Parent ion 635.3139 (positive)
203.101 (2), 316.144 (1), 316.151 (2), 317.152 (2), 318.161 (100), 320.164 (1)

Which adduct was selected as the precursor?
[2M+H]+
What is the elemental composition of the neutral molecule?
C17H20FN3O2
Major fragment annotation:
318.161 C17H21FN3O2+
MS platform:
Bruker timsTOF Pro 2
CE:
20 eV
CCS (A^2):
248.1
